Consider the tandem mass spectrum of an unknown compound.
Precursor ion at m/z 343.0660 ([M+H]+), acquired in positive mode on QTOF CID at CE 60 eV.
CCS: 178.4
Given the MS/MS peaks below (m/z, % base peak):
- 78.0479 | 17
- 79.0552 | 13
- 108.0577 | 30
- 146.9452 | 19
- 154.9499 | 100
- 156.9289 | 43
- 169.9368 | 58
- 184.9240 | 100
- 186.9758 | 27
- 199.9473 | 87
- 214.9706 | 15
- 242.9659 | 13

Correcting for [M+H]+, the parent compound comes out at 343.0660 - 1.0073 = 342.0587 Da.
Allowing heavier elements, C14H19BrN2O3 fits at +2.4 ppm (RDBE 6).
Subformula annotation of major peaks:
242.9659 C9H8BrO3+, loss of C5H12N2
214.9706 C8H8BrO2+, loss of C6H12N2O
199.9473 C7H5BrO2+, loss of C7H15N2O
186.9758 C7H8BrO+, loss of C7H12N2O2
169.9368 C6H3BrO+, loss of C8H17N2O2
154.9499 C6H4Br+, loss of C8H16N2O3
108.0577 C7H8O+, loss of C7H12BrN2O2
Here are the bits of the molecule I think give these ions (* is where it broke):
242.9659 *C(=O)c1cc(OC)c(Br)c(OC)c1
214.9706 *c1cc(OC)c(Br)c(OC)c1
ID: COc1cc(C(=O)N2CCCC(N)C2)cc(OC)c1Br  FORMULA: C14H19BrN2O3
